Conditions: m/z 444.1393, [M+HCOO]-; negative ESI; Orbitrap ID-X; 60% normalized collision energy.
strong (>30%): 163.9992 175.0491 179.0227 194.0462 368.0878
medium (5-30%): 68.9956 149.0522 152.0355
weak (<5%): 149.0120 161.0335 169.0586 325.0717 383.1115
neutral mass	399.1406
precursor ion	C19H21F3N3O6-
fragments	194.0462 C9H8NO4-, 175.0491 C7H6F3N2-, 169.0586 C8H7F2N2-, 149.0522 C8H6FN2-, 68.9956 CF3-
formula	C18H20F3N3O4
rdbe	9
smiles	COc1cc(NC(=O)Cn2nc(C(F)(F)F)c3c2CCC3)cc(OC)c1OC
name	2-[3-(trifluoromethyl)-5,6-dihydrocyclopenta[c]pyrazol-1(4H)-yl]-N-(3,4,5-trimethoxyphenyl)acetamide
